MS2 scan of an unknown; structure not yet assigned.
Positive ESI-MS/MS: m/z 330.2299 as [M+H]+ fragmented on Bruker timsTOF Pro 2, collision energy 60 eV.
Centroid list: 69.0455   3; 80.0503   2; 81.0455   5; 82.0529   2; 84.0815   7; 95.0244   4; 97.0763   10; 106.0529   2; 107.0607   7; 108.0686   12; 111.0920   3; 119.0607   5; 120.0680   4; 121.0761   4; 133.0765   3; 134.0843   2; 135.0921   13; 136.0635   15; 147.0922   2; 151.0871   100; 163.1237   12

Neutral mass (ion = [M+H]+): 330.2299 - 1.0073 = 329.2226 Da.
Entry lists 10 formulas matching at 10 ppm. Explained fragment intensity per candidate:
C15H28FN5O2 -0.2 ppm, 86%
C16H32N3O2P -1.8 ppm, 89%
C17H32ClN3O -2.3 ppm, 12%
C18H27N5O +3.2 ppm, 90%
C15H31N5OS -7.0 ppm, 86%
Result: C18H27N5O explains the most MS/MS signal at +3.2 ppm, RDBE 8.
Taking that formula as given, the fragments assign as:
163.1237 C10H15N2+, loss of C8H13N3O
151.0871 C8H11N2O+, loss of C10H17N3
135.0921 C8H11N2+, loss of C10H17N3O
108.0686 C6H8N2+, loss of C12H20N3O
97.0763 C5H9N2+, loss of C13H19N3O
Fragment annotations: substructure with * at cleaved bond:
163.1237 *CCCCC(*)c1nccn1CC
151.0871 *C(=O)c1cc(C(C)(C)C)n[nH]1
135.0921 *CCC(*)c1nccn1CC
97.0763 *c1nccn1CC
The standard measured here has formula C18H27N5O and structure CCn1ccnc1C1CCCCN1C(=O)c1cc(C(C)(C)C)n[nH]1.
Any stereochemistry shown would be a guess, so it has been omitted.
